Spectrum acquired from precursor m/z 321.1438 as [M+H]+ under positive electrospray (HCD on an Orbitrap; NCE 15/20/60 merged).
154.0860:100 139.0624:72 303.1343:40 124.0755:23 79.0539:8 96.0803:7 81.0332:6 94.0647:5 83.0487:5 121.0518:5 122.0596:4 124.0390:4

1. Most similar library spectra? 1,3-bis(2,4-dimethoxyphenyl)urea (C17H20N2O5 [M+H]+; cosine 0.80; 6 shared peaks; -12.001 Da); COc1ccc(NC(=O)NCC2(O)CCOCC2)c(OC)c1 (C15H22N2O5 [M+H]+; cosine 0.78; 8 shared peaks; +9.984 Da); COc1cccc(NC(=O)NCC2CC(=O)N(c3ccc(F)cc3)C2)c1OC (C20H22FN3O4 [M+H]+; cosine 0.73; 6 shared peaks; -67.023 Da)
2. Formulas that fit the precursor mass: C10H21N6O4P (+1.0 ppm), C16H20N2O5 (-2.2 ppm), C12H16F4N6 (-2.3 ppm), C8H22ClFN6O4 (-3.1 ppm), C15H26FO2PS (-3.1 ppm); 22 CHNOPSFCl formulas within 5 ppm
3. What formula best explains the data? C16H20N2O5
4. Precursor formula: C16H21N2O5+
5. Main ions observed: 303.1343 C16H19N2O4+; 154.0860 C8H12NO2+; 139.0624 C7H9NO2+; 124.0755 C7H10NO+; 79.0539 C6H7+
6. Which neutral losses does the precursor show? H2O (water) to 303.1343
7. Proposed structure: COc1cccc(NC(=O)NCC(C)(O)c2ccco2)c1OC
